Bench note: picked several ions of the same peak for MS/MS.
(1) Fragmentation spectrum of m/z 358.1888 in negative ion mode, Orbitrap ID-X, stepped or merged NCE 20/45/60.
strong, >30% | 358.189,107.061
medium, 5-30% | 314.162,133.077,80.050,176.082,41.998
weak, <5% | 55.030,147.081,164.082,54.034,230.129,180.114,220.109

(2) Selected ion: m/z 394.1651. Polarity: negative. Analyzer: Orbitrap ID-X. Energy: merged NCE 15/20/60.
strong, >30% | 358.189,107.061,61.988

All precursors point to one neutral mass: 359.1961 from 358.1888 as [M-H]-; 359.1957 from 394.1651 as [M+Cl]-.
{"formula": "C18H25N5O3", "fragments": "from the [M-H]- precursor, 314.162 C16H20N5O2-, 176.082 C9H10N3O-, 133.077 C8H9N2-, 107.061 C6H7N2-, 80.050 C5H6N-", "smiles": "Cc1noc(C2(C)CCN(C(=O)c3n[nH]c4c3CC(C)OC4C)CC2)n1"}
